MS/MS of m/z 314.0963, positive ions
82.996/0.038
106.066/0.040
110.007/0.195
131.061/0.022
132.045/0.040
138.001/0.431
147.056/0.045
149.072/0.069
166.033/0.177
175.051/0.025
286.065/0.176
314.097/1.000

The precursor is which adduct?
[M+H]+
Neutral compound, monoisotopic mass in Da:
313.0885
Formula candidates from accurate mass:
C16H15N3O2S (+1.7 ppm), C13H16FN3O3S (-2.0 ppm), C13H13F2N3O4 (+5.1 ppm), C8H11F4N7O2 (-6.4 ppm), C13H17Cl2N5 (+9.3 ppm); 52 CHNOPSFCl formulas within 10 ppm
What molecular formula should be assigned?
C16H15N3O2S
Fragment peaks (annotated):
286.065 C14H12N3O2S+, 166.033 C8H8NOS+, 149.072 C8H9N2O+, 138.001 C6H4NOS+, 110.007 C5H4NS+
Does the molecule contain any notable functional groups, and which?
amide, lactam, thioether, benzene ring, pyridine
Which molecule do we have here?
6-(ethylsulfanyl)-N-(3-oxo-2,3-dihydro-1H-isoindol-5-yl)pyridine-3-carboxamide
Structure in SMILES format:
CCSc1ccc(C(=O)Nc2ccc3c(c2)C(=O)NC3)cn1
MS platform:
Bruker timsTOF Pro 2
CE:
stepped 20/40/60 eV
Collision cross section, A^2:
177.8
